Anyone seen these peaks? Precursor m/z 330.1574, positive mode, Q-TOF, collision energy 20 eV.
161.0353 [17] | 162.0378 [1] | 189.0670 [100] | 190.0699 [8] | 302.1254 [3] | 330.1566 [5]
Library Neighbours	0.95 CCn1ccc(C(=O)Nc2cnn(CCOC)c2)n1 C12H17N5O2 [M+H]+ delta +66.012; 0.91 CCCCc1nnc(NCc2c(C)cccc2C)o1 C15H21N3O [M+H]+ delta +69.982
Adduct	[M+H]+
Candidate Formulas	C16H19N5O3 (+4.1 ppm), C14H29Cl2NO3 (-7.1 ppm), C13H25F2NO4S (+8.8 ppm); 40 CHNOPSFCl formulas within 10 ppm
Formula	C16H19N5O3
Fragments	189.0670 C10H9N2O2+; 161.0353 C8H5N2O2+
Smiles	c1cc(C(=O)NC(C)(C)c2noc(C)n2)cc2nc(OCC)[nH]c12
